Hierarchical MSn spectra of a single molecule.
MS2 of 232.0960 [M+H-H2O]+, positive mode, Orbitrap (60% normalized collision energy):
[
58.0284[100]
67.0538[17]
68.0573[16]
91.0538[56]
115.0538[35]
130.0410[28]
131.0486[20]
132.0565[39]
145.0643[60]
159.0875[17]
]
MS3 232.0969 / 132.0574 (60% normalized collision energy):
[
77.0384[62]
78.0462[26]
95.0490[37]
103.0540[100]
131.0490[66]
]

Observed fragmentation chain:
C13H14NO3+, minus C4H6NO2 gives C9H8O+
- What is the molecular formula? C13H15NO4
- SMILES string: c1cc(OC)ccc1C1C(C(=O)O)CC(=O)N1C
